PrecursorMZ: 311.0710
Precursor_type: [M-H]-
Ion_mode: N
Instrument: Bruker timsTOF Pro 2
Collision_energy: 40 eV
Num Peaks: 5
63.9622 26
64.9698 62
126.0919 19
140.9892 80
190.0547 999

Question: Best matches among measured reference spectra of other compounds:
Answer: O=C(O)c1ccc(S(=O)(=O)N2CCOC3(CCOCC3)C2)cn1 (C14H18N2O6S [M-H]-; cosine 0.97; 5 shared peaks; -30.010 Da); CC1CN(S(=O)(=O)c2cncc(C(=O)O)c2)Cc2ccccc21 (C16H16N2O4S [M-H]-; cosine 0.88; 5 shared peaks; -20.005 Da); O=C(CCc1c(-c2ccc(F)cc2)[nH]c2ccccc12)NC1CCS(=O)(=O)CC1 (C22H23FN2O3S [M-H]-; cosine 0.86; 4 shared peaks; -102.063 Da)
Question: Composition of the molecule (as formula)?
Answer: C13H16N2O5S
Question: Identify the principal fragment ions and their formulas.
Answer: 190.0547 C7H12NO3S-; 140.9892 C5H3NO2S-; 64.9698 HO2S-
Question: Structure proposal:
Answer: CC12COCC1CN(S(=O)(=O)c1ccc(C(=O)O)nc1)C2
